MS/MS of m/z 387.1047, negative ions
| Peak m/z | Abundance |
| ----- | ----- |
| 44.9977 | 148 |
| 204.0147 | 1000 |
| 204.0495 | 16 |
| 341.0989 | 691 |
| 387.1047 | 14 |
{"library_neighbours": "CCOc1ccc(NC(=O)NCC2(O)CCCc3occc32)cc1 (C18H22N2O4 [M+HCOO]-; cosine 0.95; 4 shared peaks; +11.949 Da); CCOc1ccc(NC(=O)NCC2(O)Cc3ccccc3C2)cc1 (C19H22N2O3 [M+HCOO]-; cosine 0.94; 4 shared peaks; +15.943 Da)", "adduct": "[M+HCOO]-", "neutral_mass": "342.1072", "candidate_formulas": "C14H18N2O8 (+0.5 ppm), C15H22N2O3S2 (-2.0 ppm), C9H19ClN6O6 (+3.0 ppm), C17H17F3O4 (-4.1 ppm); 42 CHNOPSFCl formulas within 5 ppm", "formula": "C15H22N2O3S2", "smiles": "C1CSCC(O)(CNC(=O)Nc2ccccc2OCC)CS1", "instrument": "Orbitrap ID-X", "collision_energy": "NCE 15"}
